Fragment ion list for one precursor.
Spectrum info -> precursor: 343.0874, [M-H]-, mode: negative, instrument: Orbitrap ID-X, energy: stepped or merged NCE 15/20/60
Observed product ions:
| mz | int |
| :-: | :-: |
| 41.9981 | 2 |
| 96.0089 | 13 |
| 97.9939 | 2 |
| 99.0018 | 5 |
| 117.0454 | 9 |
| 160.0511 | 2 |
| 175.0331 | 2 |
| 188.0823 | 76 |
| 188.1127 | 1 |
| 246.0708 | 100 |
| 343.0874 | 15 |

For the [M-H]- case the neutral comes to 343.0874 + 1.0073 = 344.0947 Da.
The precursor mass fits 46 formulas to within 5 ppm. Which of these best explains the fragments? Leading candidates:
C16H16N4O3S +1.1 ppm, 99%
C13H17FN4O4S -2.3 ppm, 99%
C11H11F3N8O2 -3.0 ppm, 95%
C11H17ClN8OS +3.5 ppm, 99%
C13H14F6N2O2 -3.7 ppm, 95%
Result: C16H16N4O3S (+1.1 ppm, RDBE 11). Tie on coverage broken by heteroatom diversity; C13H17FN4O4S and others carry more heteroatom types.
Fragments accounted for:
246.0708 C12H12N3OS-, loss of C4H3NO2
188.0823 C10H10N3O-, loss of C6H5NO2S
99.0018 C3H3N2S-, loss of C13H12N2O3
96.0089 C4H2NO2-, loss of C12H13N3OS
Q: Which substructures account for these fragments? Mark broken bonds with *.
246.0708 *N(CC)C(=O)c1cccc(Nc2nccs2)c1
99.0018 *Nc1nccs1
96.0089 *C1CC(=O)NC1=O
Structure: CCN(C(=O)c1cccc(Nc2nccs2)c1)C1CC(=O)NC1=O (C16H16N4O3S).
